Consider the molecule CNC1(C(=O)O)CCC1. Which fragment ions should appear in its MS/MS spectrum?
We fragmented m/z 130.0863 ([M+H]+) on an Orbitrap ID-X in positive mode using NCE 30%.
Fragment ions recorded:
Strong [>30%]: 56.0492 [C3H6N+],84.0804 [C5H10N+]
Medium [5-30%]: 53.0384 [C4H5+],70.0648 [C4H8N+],112.0754 [C6H10NO+]
Weak [<5%]: 81.0332 [C5H5O+],99.0438 [C5H7O2+]
